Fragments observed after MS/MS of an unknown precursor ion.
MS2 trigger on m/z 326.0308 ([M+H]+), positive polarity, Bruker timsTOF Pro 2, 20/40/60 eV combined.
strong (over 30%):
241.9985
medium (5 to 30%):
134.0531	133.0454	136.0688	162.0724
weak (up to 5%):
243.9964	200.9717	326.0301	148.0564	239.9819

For [M+H]+ the neutral molecule weighs 326.0308 - 1.0073 = 325.0235.
Elemental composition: C13H13BrFN3O, +2.8 ppm, RDBE 8.
Fragment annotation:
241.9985 C10H10BrFN+, loss of C3H4N2O
162.0724 C10H9FN+, loss of C3H5BrN2O
136.0688 C9H9F+, loss of C4H5BrN3O
134.0531 C9H7F+, loss of C4H7BrN3O
133.0454 C9H6F+, loss of C4H8BrN3O
Putative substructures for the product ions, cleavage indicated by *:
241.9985 *CN1CCc2c(Br)ccc(F)c2C1
162.0724 *CN1CCc2c(*)ccc(F)c2C1
Formula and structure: C13H13BrFN3O; Cc1nnc(CN2CCc3c(Br)ccc(F)c3C2)o1
